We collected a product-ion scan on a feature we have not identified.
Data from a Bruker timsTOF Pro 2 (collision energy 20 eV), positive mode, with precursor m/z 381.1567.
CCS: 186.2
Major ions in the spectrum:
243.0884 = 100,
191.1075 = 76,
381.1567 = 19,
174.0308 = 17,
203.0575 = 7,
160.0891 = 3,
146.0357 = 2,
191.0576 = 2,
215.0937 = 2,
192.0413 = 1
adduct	[M+H]+
neutral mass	380.1485
precursor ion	C20H21N4O4+
formula	C20H20N4O4
groups	amide; methoxy; benzene ring; pyridine; pyrrolidine; pyrimidine
smiles	COc1ccc(C2CCCN2C(=O)c2cc3c(=O)[nH]cnc3cn2)cc1OC
